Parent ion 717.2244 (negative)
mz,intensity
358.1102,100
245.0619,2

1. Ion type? [2M-H]-
2. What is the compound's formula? C19H18FNO5
3. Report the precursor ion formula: C38H35F2N2O10-
4. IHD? 11
5. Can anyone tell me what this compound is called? 4-{3-[(3-fluorophenoxy)methyl]benzoyl}morpholine-3-carboxylic acid
6. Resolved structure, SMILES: O=C(O)C1COCCN1C(=O)c1cccc(COc2cccc(F)c2)c1
7. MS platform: Bruker timsTOF Pro 2
8. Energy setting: 20 eV
9. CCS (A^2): 255.8
